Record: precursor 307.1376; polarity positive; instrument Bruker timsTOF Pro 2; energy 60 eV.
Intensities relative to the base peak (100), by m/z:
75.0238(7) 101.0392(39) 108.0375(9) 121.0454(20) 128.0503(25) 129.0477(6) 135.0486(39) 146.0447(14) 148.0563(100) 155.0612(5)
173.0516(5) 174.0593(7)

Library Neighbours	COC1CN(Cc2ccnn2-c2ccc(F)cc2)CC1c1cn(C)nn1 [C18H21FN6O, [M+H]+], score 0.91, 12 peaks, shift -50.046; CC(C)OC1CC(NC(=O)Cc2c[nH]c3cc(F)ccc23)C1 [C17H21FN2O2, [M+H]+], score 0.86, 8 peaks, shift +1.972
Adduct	[M+H]+
Candidate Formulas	C12H17F3N4O2 (-0.1 ppm), C10H22N6OS2 (+2.2 ppm), C15H16F2N4O (+3.6 ppm), C9H19ClN8O2 (-5.3 ppm), C11H22ClF3N2O2 (-6.1 ppm); 33 CHNOPSFCl formulas within 10 ppm
Formula	C15H16F2N4O
Precursor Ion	C15H17F2N4O+
Name	(2S,4R)-4-fluoro-1-{[1-(4-fluorophenyl)-1H-pyrazol-5-yl]methyl}pyrrolidine-2-carboxamide
Smiles	NC(=O)C1CC(F)CN1Cc1ccnn1-c1ccc(F)cc1
